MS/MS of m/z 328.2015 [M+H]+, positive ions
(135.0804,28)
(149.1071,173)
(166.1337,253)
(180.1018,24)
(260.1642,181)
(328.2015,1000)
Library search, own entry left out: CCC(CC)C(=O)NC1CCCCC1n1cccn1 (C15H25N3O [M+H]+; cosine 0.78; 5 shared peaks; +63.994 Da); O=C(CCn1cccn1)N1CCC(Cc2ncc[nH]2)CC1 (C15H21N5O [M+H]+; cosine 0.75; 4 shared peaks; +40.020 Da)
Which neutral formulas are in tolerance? C11H29N5O4S (+0.6 ppm), C14H26ClN7 (+1.2 ppm), C19H25N3O2 (-1.4 ppm), C14H25F4N3O (+2.6 ppm), C12H30FN5S2 (+4.8 ppm); 14 CHNOPSFCl formulas within 5 ppm
What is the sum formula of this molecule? C19H25N3O2
Fragment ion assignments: 260.1642 C16H22NO2+; 166.1337 C9H16N3+; 149.1071 C9H13N2+
Exam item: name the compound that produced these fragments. 2-(4-ethoxyphenyl)-N-[4-(1H-pyrazol-1-yl)cyclohexyl]acetamide
What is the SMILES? CCOc1ccc(CC(=O)NC2CCC(n3cccn3)CC2)cc1
Instrument: Orbitrap ID-X
CE: NCE 20
